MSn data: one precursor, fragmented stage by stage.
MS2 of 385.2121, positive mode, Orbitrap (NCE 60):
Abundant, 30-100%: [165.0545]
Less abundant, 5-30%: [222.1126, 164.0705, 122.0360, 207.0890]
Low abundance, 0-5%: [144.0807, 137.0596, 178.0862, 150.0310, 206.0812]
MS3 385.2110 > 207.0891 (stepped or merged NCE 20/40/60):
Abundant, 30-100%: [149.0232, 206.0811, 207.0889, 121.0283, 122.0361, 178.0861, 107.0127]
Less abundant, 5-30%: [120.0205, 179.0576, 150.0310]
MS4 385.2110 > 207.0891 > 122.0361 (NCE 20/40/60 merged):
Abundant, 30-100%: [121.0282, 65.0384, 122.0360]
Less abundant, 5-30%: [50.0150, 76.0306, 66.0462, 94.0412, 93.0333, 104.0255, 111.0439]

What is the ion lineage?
C22H29N2O4+ -(C11H16NO)-> C11H13NO3+ -(C4H7NO)-> C7H6O2+
ADDUCT	[M+H]+
FORMULA	C22H28N2O4
SMILES	C1COC(c2ccccc2)CN1CCCNC(=O)c1cccc(OC)c1OC
